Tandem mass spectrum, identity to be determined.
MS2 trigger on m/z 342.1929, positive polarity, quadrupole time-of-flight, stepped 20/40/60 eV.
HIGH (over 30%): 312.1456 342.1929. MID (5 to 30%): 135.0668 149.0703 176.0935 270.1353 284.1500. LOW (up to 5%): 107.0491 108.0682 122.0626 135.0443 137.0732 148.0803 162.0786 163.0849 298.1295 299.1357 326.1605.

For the [M+H]+ case the neutral comes to 342.1929 - 1.0073 = 341.1856 Da.
formula_candidates=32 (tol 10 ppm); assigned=C18H23N5O2; error=+1.3 ppm; rdbe=10
My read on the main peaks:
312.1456 C16H18N5O2+, loss of C2H6
284.1500 C15H18N5O+, loss of C3H6O
270.1353 C14H16N5O+, loss of C4H8O
176.0935 C8H10N5+, loss of C10H14O2
162.0786 C7H8N5+, loss of C11H16O2
135.0668 C6H7N4+, loss of C12H17NO2
107.0491 C7H7O+, loss of C11H17N5O; hydroxybenzyl
Confirmed: CCOc1cc(CCCNc2ccc3nnc(C)n3n2)ccc1OC (C18H23N5O2).
